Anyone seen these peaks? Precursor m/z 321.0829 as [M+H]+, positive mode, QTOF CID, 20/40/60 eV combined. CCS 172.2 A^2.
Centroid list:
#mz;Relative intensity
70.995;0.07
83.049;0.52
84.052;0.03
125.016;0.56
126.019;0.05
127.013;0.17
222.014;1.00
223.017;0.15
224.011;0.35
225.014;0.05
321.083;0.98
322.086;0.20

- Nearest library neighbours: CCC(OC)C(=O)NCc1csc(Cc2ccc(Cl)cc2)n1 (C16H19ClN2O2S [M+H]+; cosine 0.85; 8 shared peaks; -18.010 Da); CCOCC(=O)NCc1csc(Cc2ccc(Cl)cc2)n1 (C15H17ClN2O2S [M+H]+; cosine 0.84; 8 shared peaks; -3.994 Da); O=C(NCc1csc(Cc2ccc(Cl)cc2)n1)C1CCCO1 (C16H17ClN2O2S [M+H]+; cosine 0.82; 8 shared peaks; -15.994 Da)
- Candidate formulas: C13H20O5S2 (+1.3 ppm), C16H17ClN2OS (+1.9 ppm), C9H16F3N2O5P (+2.3 ppm), C11H11F3N4O4 (+7.4 ppm), C17H12N4OS (+7.6 ppm); 80 CHNOPSFCl formulas within 10 ppm
- Composition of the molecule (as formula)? C16H17ClN2OS
- Key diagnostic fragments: 125.016 = chlorobenzyl
- SMILES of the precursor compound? CC1(C(=O)NCc2csc(Cc3ccc(Cl)cc3)n2)CC1
